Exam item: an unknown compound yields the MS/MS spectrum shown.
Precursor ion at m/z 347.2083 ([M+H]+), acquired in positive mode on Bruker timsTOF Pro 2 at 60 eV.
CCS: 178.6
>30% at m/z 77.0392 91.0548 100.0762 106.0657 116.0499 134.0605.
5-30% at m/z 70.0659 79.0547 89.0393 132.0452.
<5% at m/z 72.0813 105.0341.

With [M+H]+ as the ion type, we get M = 347.2083 - 1.0073 = 346.2010.
Elemental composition C18H26N4O3 (+1.5 ppm, RDBE 8), picked from 28 formulas within 10 ppm.
Explaining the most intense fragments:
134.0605 C8H8NO+, loss of C10H19N3O2
132.0452 C8H6NO+, loss of C10H21N3O2
116.0499 C8H6N+, loss of C10H21N3O3
106.0657 C7H8N+, loss of C11H19N3O3
100.0762 C5H10NO+, loss of C13H17N3O2; methylene-morpholinium
91.0548 C7H7+, loss of C11H20N4O3
79.0547 C6H7+, loss of C12H20N4O3
77.0392 C6H5+, loss of C12H22N4O3; phenyl
70.0659 C4H8N+, loss of C14H19N3O3
Pieces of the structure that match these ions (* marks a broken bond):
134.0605 *C(=O)c1ccccc1NC
132.0452 *C(=O)c1ccccc1NC
106.0657 *c1ccccc1NC
100.0762 *CN1CCOCC1
Assigned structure CNc1ccccc1C(=O)N1CCN(C(=O)CN2CCOCC2)CC1; molecular formula C18H26N4O3.
